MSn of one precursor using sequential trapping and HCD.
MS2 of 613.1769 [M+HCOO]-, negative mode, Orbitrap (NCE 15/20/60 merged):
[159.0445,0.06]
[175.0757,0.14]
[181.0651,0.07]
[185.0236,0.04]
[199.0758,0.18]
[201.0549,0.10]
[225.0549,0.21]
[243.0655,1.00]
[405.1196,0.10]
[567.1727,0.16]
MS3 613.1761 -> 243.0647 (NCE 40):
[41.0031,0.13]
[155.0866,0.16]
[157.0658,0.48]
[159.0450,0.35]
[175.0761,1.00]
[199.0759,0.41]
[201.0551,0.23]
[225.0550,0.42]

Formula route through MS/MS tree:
C27H33O16- -(C13H22O12)-> C14H11O4-
{"formula": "C26H32O14", "class": "Phenylpropanoids and polyketides > Stilbenes > Stilbene glycosides", "np_class": "Shikimates and Phenylpropanoids > Stilbenoids > Monomeric stilbenes", "smiles": "OCC1OC(Oc2cc(O)cc(C=Cc3ccc(OC4OC(CO)C(O)C(O)C4O)cc3O)c2)C(O)C(O)C1O", "name": "Mulberroside A", "reported_from": "Morus alba, Morus nigra, Morus lhou"}
